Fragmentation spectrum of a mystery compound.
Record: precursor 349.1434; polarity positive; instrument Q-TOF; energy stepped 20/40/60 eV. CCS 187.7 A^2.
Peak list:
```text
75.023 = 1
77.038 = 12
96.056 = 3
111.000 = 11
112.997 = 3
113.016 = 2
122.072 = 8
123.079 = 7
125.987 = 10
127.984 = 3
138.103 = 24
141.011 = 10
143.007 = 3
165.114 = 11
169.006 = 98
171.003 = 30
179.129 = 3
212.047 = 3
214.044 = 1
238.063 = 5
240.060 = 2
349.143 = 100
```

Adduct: [M+H]+
Formula: C17H21ClN4O2
Smiles: COc1ccc(C(=O)N2CCn3c(C(C)C)nnc3C2C)cc1Cl
